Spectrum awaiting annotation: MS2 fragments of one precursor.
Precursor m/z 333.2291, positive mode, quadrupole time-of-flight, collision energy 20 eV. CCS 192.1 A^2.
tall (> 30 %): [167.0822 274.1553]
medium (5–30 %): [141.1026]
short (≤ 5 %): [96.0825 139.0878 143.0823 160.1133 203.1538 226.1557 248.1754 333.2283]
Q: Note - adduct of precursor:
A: [M+H]+
Q: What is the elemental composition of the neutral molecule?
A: C18H28N4O2
Q: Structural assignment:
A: c1(NC2CCN(CC(=O)NC(=O)NCCC)CC2)ccc(C)cc1
